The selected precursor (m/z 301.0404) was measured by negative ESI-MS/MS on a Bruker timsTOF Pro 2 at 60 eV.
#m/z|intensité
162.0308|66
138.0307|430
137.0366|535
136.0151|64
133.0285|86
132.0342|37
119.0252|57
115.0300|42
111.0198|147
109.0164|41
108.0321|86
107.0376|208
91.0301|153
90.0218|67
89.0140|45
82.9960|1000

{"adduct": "[M-H]-", "formula": "C13H10N4O3S", "fragments": "138.0307 C5H4N3O2-, 137.0366 C6H5N2O2-, 108.0321 C5H4N2O-, 91.0301 C5H3N2-, 82.9960 C4H3S-", "name": "5-nitro-N-{[2-(thiophen-2-yl)-1,3-oxazol-4-yl]methyl}pyridin-2-amine", "smiles": "O=[N+]([O-])c1ccc(NCc2coc(-c3cccs3)n2)nc1"}
